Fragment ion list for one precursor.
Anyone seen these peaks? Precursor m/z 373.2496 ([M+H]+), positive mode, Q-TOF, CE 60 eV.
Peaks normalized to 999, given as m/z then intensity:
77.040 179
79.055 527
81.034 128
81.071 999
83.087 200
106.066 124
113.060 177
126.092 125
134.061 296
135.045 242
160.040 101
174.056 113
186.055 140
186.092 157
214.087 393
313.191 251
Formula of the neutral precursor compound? C22H32N2O3
What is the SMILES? COCCC1(C(=O)Nc2ccc(C(=O)N3CCC(C)CC3)cc2C)CCC1
